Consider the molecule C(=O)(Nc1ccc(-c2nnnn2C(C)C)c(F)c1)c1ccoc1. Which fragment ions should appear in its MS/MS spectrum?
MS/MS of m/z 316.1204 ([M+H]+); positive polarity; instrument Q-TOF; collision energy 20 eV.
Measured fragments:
mz,intensity,formula
231.057,319,
246.067,85,
274.074,999,C12H9FN5O2+
316.121,85,C15H15FN5O2+
